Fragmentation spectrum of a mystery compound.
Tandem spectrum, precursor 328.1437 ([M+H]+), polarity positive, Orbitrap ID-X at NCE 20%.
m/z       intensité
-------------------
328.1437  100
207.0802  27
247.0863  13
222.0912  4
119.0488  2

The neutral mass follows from [M+H]+ as 328.1437 - 1.0073 = 327.1364 Da.
Only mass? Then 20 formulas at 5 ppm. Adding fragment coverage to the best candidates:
C13H21N5O3S -0.3 ppm, 100%
C11H15F2N9O -1.0 ppm, 100%
C21H17N3O -2.3 ppm, 100%
Candidate C21H17N3O preferred (-2.3 ppm, RDBE 15); candidates such as C13H21N5O3S achieve the same coverage only with more heteroatom kinds.
Here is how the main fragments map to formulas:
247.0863 C16H11N2O+, loss of C5H7N
222.0912 C15H12NO+, loss of C6H6N2
207.0802 C15H11O+, loss of C6H7N3
The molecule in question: 2-phenyl-5-(3-pyridinyl)-1,10b-dihydropyrazolo[1,5-c][1,3]benzoxazine (C21H17N3O), SMILES c1ccc(C2=NN3C(C2)c2ccccc2OC3c2cccnc2)cc1.
